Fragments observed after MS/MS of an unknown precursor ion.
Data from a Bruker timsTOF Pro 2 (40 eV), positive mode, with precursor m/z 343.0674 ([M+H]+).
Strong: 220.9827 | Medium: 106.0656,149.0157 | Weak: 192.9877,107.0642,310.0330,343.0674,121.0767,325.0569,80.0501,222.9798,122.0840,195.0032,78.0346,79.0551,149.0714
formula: C18H15ClN2OS
smiles: CC(NC(=O)c1ccc(-c2ccc(Cl)cc2)s1)c1cccnc1
